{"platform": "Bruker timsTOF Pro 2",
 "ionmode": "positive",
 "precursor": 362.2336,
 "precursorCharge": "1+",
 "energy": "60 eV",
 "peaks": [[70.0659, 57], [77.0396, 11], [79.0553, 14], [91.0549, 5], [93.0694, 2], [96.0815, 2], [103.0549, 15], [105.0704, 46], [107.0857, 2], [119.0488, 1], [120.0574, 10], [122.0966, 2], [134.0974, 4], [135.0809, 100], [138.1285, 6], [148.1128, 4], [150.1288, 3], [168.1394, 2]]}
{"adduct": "[M+H]+", "formula": "C21H31NO4", "fragments": "138.1285 C9H16N+, 135.0809 C9H11O+, 120.0574 C8H8O+, 105.0704 C8H9+, 103.0549 C8H7+, 79.0553 C6H7+, 77.0396 C6H5+, 70.0659 C4H8N+", "diagnostic_ions": "91.0549 = benzyl/tropylium; 77.0396 = phenyl; 70.0659 = pyrrolinium (proline/pyrrolidine immonium)", "smiles": "COc1ccc(C(C)CC(=O)N2CCCC2C2COCCC2(C)O)cc1"}
